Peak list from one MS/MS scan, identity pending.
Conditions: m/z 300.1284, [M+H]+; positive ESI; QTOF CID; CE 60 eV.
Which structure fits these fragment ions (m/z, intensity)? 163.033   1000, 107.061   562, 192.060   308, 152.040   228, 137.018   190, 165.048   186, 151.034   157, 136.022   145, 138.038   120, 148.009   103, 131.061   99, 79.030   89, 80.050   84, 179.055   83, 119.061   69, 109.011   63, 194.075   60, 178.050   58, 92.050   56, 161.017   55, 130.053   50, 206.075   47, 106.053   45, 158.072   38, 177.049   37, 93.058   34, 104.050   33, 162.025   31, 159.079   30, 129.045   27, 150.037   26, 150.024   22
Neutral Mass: 299.1205
Precursor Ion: C15H18N5S+
Formula: C15H17N5S
Rdbe: 10
Smiles: Cc1sc2ncnc(N(C)CCc3cnccn3)c2c1C
